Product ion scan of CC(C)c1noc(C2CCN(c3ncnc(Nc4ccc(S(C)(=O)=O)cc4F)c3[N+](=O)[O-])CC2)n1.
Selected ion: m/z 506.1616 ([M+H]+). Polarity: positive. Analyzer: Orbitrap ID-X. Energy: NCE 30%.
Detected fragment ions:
strong (>30%): 82.0646 [C5H8N+] 87.0911 194.1284 [C10H16N3O+] 273.0398 275.0373 309.0816 [C13H14FN4O2S+] 346.0892 347.0970 [C16H16FN4O2S+] 374.0843 472.1560 [C21H23FN7O3S+] 506.1614 [C21H25FN7O5S+]
medium (5-30%): 69.0079 [C2HN2O+]
